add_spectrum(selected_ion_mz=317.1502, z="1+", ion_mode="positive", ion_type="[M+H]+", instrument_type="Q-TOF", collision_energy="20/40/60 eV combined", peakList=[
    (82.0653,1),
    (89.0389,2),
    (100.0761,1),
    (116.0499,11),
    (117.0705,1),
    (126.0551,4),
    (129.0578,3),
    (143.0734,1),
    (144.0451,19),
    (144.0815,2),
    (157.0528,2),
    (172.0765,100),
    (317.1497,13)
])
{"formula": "C17H20N2O4", "smiles": "c12ccccc1n(CC)cc2C(=O)N1CCCC(O)(C(=O)O)C1", "name": "1-(1-ethyl-1H-indole-3-carbonyl)-3-hydroxypiperidine-3-carboxylic acid"}
